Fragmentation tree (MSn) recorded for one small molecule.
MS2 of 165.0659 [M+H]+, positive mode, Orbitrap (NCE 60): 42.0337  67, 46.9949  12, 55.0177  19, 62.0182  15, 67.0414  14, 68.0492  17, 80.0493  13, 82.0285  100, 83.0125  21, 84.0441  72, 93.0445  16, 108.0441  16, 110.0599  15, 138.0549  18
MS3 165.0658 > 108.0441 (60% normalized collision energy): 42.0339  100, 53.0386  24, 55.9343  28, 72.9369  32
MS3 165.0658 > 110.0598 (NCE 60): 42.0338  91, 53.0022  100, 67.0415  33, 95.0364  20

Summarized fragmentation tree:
C8H9N2O2+ -(C2H3NO)-> C6H6NO+
C8H9N2O2+ -(C2HNO)-> C6H8NO+
Formula: C8H8N2O2
Smiles: COc1ccn(C)c(=O)c1C#N
Name: Ricinine
